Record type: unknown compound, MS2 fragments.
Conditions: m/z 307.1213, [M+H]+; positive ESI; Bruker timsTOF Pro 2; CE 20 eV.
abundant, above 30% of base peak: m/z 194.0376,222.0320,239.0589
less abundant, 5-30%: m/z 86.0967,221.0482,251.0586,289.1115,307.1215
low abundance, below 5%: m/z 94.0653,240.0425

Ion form [M+H]+; neutral M computed as 307.1213 - 1.0073 = 306.1140.
My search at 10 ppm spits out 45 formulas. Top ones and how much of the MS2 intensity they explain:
C9H18F4N4OS +0.9 ppm, 99%
C7H21ClFN6O2P +1.3 ppm, 99%
C16H19ClN2O2 +1.7 ppm, 99%
Candidate C16H19ClN2O2 preferred (+1.7 ppm, RDBE 8); candidates such as C9H18F4N4OS achieve the same coverage only with more heteroatom kinds.
Reading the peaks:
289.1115 C16H18ClN2O+, loss of water (H2O)
251.0586 C12H12ClN2O2+, loss of C4H8
239.0589 C11H12ClN2O2+, loss of C5H8
222.0320 C11H9ClNO2+, loss of C5H11N
221.0482 C11H10ClN2O+, loss of C5H10O
194.0376 C10H9ClNO+, loss of C6H11NO
86.0967 C5H12N+, loss of C11H8ClNO2
Fragment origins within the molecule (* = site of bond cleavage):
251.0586 *C(*)NC(=O)C1CCN(c2cccc(Cl)c2)C1=O
239.0589 *NC(=O)C1CCN(c2cccc(Cl)c2)C1=O
222.0320 *C(=O)C1CCN(c2cccc(Cl)c2)C1=O
194.0376 *C1CCN(c2cccc(Cl)c2)C1=O
Annotation: CC1(C)CC1NC(=O)C1CCN(c2cccc(Cl)c2)C1=O, C16H19ClN2O2
